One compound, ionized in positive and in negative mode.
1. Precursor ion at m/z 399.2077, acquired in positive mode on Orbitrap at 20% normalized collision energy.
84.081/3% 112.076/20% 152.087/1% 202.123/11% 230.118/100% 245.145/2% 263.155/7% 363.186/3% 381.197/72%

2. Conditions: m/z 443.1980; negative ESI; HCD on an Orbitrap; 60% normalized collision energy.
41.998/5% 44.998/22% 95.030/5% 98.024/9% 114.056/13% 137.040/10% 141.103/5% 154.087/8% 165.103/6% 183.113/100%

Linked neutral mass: 398.2004 from 399.2077 as [M+H]+; 398.1998 from 443.1980 as [M+HCOO]-
{"formula": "C23H27FN2O3", "fragments": "from the [M+HCOO]- precursor, 183.113 C9H15N2O2-; 165.103 C9H13N2O-; 154.087 C8H12NO2-; 114.056 C5H8NO2-; 98.024 C4H4NO2-", "smiles": "CC(O)(CNC(=O)C1CCCN(C(=O)Cc2ccccc2)C1)c1ccc(F)cc1"}
